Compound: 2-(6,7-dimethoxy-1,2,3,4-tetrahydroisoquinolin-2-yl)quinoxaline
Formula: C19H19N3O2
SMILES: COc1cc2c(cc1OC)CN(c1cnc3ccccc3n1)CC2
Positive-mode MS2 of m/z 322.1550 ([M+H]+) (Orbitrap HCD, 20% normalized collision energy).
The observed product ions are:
Mz 165.091 Int 3
Mz 177.091 Int 17
Mz 322.154 Int 100
